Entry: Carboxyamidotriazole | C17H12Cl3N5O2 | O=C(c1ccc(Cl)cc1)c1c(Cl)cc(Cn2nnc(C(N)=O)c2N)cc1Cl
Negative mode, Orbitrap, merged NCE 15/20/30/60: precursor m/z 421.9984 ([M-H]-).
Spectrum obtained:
<41.9981, 19>
<83.0247, 11>
<110.0356, 100>
<279.0321, 6>
<314.0004, 4>
<315.0095, 11>
<350.9852, 10>
<378.9908, 6>
<421.9968, 22>
